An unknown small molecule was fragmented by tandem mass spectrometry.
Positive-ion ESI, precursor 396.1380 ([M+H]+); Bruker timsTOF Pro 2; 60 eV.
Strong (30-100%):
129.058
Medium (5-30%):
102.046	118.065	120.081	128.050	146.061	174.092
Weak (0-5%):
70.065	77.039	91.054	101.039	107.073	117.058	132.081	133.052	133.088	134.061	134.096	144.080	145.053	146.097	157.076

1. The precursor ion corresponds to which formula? C21H22N3O3S+
2. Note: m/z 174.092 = C11H12NO+
3. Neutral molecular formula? C21H21N3O3S
4. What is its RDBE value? 13
5. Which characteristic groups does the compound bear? lactam, sulfonamide, benzene ring, pyridine
6. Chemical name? N-methyl-N-[1-(3-methylphenyl)-2-oxopyrrolidin-3-yl]isoquinoline-5-sulfonamide
7. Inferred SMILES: Cc1cccc(N2CCC(N(C)S(=O)(=O)c3cccc4cnccc34)C2=O)c1
